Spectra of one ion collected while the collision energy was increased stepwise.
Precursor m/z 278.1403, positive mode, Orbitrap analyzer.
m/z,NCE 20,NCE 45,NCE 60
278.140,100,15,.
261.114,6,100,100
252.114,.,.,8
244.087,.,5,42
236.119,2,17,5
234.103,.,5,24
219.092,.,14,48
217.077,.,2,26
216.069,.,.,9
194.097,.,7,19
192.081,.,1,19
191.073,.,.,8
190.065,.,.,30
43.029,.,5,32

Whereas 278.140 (C16H16N5+) is the most intense fragment under gentle conditions, 261.114 (C16H13N4+) prevails under harsh ones.
What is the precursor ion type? [M+H]+
What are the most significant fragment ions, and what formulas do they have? 261.114 C16H13N4+; 244.087 C16H10N3+; 236.119 C15H14N3+; 234.103 C15H12N3+; 219.092 C15H11N2+; 217.077 C15H9N2+; 194.097 C14H12N+; 192.081 C14H10N+
Proposed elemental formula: C16H15N5
What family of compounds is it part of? Indoles
What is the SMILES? N=C(N)c1ccc(-c2cc3ccc(C(=N)N)cc3[nH]2)cc1
Identify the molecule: dapi
